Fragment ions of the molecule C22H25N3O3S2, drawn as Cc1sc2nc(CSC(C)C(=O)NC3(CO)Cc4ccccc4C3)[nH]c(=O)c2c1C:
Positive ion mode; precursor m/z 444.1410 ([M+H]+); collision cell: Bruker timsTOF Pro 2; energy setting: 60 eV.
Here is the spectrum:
# Abundant, above 30% of base peak
129.070; 166.033; 193.044
# Less abundant, 5-30%
117.071; 128.063; 151.034; 154.033; 178.033; 195.059; 197.021; 225.016
# Low abundance, below 5%
115.055; 127.055; 150.038; 181.044; 253.048
Ion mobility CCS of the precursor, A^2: 203.3
